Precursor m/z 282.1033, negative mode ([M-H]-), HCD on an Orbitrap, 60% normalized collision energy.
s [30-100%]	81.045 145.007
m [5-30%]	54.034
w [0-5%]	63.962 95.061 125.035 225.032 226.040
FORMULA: C11H17N5O2S
SMILES: Cn1nccc1S(=O)(=O)Nc1cnn(C(C)(C)C)c1
